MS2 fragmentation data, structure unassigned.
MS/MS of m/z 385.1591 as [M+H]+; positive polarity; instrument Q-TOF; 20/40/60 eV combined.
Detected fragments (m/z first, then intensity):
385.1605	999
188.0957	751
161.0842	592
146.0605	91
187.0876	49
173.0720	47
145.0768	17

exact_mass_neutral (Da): 384.1508. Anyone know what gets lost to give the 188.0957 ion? C10H13O2S. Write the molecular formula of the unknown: C21H24N2O3S. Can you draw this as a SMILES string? CCc1cc(=O)c2cc(NS(=O)(=O)c3ccc(CC(C)C)cc3)ccc2[nH]1.
